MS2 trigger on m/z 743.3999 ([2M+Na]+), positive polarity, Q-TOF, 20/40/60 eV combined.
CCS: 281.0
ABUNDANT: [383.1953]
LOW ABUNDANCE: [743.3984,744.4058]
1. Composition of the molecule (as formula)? C20H28N2O4
2. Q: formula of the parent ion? C40H56N4NaO8+
3. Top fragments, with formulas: 383.1953 C20H28N2NaO4+
